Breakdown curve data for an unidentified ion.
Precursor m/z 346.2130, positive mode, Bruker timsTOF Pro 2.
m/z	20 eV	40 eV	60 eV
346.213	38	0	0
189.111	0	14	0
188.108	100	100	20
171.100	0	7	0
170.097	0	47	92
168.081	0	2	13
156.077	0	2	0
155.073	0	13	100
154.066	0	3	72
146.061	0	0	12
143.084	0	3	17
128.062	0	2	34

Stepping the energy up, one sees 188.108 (C12H14NO+) lose its lead to 155.073 (C11H9N+).
1. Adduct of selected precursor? [M+H]+
2. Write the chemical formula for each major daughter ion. 188.108 C12H14NO+, 170.097 C12H12N+, 168.081 C12H10N+, 155.073 C11H9N+, 154.066 C11H8N+, 146.061 C9H8NO+, 143.084 C11H11+, 128.062 C10H8+
3. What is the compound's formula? C19H27N3O3
4. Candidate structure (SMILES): Cc1ccc(N2CCCC2)c(C(=O)N2CCCC(O)(CC(N)=O)C2)c1
